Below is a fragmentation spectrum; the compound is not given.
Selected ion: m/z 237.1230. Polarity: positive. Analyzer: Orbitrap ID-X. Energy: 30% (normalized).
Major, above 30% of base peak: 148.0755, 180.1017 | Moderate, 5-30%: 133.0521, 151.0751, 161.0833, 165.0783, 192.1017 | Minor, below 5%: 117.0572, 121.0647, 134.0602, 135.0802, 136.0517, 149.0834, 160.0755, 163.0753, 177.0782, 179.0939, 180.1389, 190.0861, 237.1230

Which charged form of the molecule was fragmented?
[M+H-H2O]+
Composition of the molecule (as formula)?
C12H18N2O4
Which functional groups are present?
amide, alcohol, methoxy, primary amine, benzene ring
Compound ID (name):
midodrine
SMILES:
COc1ccc(OC)c(C(O)CNC(=O)CN)c1
